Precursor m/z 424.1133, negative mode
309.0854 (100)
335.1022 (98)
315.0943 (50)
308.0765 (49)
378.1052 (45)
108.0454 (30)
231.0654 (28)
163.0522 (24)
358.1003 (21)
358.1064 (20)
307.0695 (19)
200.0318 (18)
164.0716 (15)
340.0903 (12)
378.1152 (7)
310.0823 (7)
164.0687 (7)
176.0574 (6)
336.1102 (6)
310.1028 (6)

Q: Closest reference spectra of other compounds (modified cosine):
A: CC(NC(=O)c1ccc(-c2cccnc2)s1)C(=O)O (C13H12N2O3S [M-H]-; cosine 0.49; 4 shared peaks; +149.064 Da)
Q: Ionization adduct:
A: [M+HCOO]-
Q: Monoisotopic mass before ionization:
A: 379.1144
Q: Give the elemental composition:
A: C18H16F3N3O3
Q: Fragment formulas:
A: 335.1022 C17H14F3N2O2-; 315.0943 C17H13F2N2O2-; 309.0854 C15H12F3N2O2-
Q: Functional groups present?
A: amide; lactam; benzene ring; pyridine; piperazine; trifluoromethyl
Q: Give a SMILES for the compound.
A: Cc1cc(C(=O)N2CCNC(=O)C2c2ccc(C(F)(F)F)cc2)cc(O)n1
Q: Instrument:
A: Bruker timsTOF Pro 2
Q: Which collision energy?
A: 40 eV
Q: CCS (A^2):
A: 196.1
